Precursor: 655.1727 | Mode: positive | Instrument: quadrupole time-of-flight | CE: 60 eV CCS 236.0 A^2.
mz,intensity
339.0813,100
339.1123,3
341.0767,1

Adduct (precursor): [2M+Na]+. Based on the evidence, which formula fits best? C13H20N2O3S2.
